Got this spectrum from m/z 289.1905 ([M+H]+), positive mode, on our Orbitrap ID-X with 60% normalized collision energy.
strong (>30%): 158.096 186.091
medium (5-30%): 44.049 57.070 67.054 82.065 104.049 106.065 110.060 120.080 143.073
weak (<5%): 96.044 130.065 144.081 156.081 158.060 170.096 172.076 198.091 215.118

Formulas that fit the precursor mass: C12H25ClN6 (+1.0 ppm), C17H24N2O2 (-1.9 ppm), C10H21FN8O (+3.4 ppm), C10H24N8S (-4.3 ppm); 6 CHNOPSFCl formulas within 5 ppm. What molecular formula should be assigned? C17H24N2O2. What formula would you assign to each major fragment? 186.091 C12H12NO+, 158.096 C11H12N+, 143.073 C10H9N+, 110.060 C6H8NO+, 106.065 C7H8N+, 104.049 C7H6N+, 82.065 C5H8N+, 44.049 C2H6N+. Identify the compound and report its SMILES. CC(C)(C)OC(=O)C12CNCC1CN(c1ccccc1)C2.
